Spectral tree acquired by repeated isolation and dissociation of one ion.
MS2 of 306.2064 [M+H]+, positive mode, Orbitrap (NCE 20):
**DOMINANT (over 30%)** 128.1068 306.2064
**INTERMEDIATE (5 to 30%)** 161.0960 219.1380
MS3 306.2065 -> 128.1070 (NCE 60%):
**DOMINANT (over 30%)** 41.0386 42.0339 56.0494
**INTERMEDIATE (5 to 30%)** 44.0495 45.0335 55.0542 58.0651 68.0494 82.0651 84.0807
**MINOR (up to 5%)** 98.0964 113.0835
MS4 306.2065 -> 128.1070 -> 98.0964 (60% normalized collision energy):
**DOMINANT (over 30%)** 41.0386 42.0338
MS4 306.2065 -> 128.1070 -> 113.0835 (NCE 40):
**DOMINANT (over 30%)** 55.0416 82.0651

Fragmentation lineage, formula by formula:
C18H28NO3+ -(C11H14O2)-> C7H14NO+ -(CH2O)-> C6H12N+
C18H28NO3+ -(C11H14O2)-> C7H14NO+ -(CH3)-> C6H11NO+
Formula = C18H27NO3
Smiles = CC(CN1CCOCC1)OC(=O)c1ccc(C(C)(C)C)cc1
Name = 1-(morpholin-4-yl)propan-2-yl 4-tert-butylbenzoate
